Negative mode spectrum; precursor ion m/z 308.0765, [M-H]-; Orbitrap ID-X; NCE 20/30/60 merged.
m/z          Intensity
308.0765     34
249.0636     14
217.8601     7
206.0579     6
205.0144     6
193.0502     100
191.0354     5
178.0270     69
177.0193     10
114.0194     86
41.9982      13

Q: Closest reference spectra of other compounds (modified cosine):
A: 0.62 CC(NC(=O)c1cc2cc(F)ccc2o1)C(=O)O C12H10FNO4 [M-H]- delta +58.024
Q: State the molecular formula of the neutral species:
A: C14H15NO7
Q: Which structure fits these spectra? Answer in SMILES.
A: Oc1c(NC(C)C(=O)O)oc2cc(C)c(O)c(OC)c2c1=O
